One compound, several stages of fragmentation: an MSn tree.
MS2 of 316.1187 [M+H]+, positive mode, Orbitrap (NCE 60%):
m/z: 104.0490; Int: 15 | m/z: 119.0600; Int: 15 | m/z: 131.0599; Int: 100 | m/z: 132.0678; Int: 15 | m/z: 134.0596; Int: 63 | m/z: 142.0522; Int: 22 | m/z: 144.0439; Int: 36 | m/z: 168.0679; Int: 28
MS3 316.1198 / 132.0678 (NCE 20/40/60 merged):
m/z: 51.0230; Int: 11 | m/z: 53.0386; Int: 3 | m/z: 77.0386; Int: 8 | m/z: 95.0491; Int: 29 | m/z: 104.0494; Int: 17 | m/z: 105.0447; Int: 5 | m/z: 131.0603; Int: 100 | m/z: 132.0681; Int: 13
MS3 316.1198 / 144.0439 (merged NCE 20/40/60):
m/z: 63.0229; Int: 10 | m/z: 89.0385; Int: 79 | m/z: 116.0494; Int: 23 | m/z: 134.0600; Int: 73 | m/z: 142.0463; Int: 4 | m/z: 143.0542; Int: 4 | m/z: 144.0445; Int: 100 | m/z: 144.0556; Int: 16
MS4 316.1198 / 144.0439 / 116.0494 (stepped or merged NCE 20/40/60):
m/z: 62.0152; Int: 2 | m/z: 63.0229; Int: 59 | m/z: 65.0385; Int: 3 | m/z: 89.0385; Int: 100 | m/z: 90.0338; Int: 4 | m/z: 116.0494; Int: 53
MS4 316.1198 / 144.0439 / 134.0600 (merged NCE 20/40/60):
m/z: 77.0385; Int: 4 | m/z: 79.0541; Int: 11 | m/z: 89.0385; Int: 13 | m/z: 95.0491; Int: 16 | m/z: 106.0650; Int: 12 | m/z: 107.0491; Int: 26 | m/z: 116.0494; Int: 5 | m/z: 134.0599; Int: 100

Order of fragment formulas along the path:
C18H14N5O+, minus C10H6N3O gives C8H8N2+
Molecular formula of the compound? C18H13N5O
Q: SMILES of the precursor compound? c1cc(-c2nc(Cn3cnc4ccccc43)no2)c2[nH]ccc2c1
